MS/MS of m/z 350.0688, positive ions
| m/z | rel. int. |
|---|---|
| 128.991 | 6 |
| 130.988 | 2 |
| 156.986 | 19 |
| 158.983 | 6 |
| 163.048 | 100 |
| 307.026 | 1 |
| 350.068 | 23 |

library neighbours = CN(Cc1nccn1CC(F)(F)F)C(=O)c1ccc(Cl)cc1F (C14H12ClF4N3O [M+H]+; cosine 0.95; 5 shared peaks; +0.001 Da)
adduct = [M+H]+
formula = C14H12ClF4N3O
groups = amide, benzene ring, imidazole, trifluoromethyl, aryl fluoride, aryl chloride
smiles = CN(Cc1nccn1CC(F)(F)F)C(=O)c1cc(Cl)ccc1F
instrument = Bruker timsTOF Pro 2
collision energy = 20/40/60 eV combined
ccs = 172.4
